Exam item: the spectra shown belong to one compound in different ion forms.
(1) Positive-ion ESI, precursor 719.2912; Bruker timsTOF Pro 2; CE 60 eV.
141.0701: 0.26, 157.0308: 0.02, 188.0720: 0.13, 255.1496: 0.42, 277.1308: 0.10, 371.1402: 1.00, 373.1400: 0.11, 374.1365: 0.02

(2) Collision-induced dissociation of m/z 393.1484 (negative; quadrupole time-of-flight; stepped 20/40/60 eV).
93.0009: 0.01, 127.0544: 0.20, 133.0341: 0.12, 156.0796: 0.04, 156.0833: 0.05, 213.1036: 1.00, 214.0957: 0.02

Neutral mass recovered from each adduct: 348.1510 from 719.2912 as [2M+Na]+, 348.1502 from 393.1484 as [M+HCOO]-.
FORMULA: C18H24N2O3S
FRAGMENTS: from the [M+HCOO]- precursor, 213.1036 C13H13N2O-; 156.0833 C11H10N-; 133.0341 C5H9O2S-
SMILES: CCS(=O)(=O)CC(C)N(C)C(=O)NCc1cccc2ccccc12
